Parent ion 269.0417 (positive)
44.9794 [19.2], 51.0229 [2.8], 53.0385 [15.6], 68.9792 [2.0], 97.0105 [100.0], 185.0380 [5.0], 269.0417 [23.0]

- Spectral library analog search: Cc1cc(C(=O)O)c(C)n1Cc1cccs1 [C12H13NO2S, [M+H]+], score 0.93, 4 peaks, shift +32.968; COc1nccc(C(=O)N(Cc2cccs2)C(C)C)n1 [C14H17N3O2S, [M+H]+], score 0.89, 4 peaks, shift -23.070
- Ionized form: [M+H]+
- Possible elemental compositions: C5H11F3N2O5S (+1.3 ppm), C8H13O8P (-1.4 ppm), C11H12N2O2S2 (+1.5 ppm), C10H14ClFO3S (+3.0 ppm), C9H17O3PS2 (-4.7 ppm); 25 CHNOPSFCl formulas within 5 ppm
- Assigned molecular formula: C11H12N2O2S2
- Ion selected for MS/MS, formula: C11H13N2O2S2+
- SMILES: COC(=O)c1sc(NCc2ccsc2)nc1C
- MS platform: Orbitrap ID-X, MSn scans merged into one pseudo-MS2
- Collision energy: merged NCE 20/30/40/60
